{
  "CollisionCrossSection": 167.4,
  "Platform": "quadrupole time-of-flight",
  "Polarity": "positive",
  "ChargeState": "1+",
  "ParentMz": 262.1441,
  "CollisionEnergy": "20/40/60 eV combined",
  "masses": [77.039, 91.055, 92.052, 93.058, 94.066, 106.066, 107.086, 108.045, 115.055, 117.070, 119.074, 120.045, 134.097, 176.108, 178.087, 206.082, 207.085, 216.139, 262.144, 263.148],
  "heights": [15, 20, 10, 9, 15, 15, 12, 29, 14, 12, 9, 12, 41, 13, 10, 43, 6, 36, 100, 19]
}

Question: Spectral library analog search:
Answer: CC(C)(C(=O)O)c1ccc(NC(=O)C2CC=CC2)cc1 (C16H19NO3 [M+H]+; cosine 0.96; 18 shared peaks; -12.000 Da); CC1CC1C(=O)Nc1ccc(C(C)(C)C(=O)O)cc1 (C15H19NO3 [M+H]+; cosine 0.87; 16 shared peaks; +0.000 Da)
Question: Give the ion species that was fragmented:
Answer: [M+H]+
Question: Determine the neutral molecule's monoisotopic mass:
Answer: 261.1365
Question: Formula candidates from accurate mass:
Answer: C15H19NO3 (+1.3 ppm), C13H21F2NS (+2.1 ppm), C12H20FNO4 (-3.1 ppm), C13H16FN5 (-8.2 ppm); 9 CHNOPSFCl formulas within 10 ppm
Question: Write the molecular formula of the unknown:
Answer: C15H19NO3
Question: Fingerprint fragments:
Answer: 77.039 = phenyl
Question: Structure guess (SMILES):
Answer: C=CCCC(=O)Nc1ccc(C(C)(C)C(=O)O)cc1
